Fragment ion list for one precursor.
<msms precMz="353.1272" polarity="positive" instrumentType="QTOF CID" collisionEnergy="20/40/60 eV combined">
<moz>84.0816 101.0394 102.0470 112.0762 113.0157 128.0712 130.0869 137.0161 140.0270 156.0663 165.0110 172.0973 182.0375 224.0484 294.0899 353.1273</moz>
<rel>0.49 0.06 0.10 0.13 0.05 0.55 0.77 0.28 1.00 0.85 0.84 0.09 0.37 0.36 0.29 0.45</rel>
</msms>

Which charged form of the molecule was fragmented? [M+H]+. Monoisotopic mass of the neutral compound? 352.1190. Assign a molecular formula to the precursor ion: C17H22ClN2O4+. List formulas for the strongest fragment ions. 165.0110 C9H6ClO+, 156.0663 C7H10NO3+, 140.0270 C7H7ClN+. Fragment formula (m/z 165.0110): C9H6ClO+. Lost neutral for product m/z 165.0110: C8H16N2O3. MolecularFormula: C17H21ClN2O4. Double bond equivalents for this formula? 8. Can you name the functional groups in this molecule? carboxylic acid, amide, benzene ring, pyrrolidine, aryl chloride. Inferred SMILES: CC(=O)NC(CC(=O)N1CCC(C)(C(=O)O)C1)c1ccc(Cl)cc1. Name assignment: 1-[3-(4-chlorophenyl)-3-acetamidopropanoyl]-3-methylpyrrolidine-3-carboxylic acid.
